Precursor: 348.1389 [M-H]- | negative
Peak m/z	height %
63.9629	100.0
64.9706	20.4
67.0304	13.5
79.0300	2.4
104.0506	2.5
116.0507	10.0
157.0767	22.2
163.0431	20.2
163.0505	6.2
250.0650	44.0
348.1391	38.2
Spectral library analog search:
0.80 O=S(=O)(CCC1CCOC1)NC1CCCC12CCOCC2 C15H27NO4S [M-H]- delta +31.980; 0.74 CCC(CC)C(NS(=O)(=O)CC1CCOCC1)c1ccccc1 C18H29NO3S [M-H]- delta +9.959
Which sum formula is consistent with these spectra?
C17H23N3O3S
Which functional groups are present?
sulfonamide; benzene ring; pyrazole
Which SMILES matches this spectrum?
c1cc(CNS(=O)(=O)CC2CCOCC2)ccc1Cn1cccn1
Instrument:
Bruker timsTOF Pro 2
Collision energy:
40 eV
CCS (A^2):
192.3
